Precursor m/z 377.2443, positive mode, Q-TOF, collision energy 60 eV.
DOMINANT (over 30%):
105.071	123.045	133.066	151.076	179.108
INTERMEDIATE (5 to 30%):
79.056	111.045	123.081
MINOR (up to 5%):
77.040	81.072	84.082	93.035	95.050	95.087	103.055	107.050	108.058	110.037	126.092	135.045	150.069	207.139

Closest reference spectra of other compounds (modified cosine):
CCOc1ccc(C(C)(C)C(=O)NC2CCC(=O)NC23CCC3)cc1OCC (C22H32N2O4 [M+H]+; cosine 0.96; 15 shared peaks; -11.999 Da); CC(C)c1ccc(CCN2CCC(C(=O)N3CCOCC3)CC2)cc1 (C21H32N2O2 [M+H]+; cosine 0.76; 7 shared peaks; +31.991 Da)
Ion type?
[M+H]+
Which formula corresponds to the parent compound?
C21H32N2O4
What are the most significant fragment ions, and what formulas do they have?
207.139 C13H19O2+; 179.108 C11H15O2+; 151.076 C9H11O2+; 133.066 C9H9O+; 123.081 C8H11O+; 105.071 C8H9+; 93.035 C6H5O+; 79.056 C6H7+
Which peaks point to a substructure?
77.040 = phenyl
Functional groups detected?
amide; lactam; benzene ring
Assigned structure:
CCOc1ccc(C(C)(C)C(=O)NC2CCC(=O)NC2(C)C)cc1OCC
